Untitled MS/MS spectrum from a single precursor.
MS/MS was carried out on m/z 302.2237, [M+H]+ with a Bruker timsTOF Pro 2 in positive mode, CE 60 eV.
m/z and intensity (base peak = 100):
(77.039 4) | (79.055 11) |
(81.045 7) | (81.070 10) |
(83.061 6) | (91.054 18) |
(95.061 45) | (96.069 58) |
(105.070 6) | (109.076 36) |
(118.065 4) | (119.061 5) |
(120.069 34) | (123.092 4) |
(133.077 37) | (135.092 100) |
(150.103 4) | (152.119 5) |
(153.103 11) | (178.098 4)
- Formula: C18H27N3O
- Report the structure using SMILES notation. Cc1cn2c(n1)CCC(NC(=O)C1CC1C1CCCCC1)C2
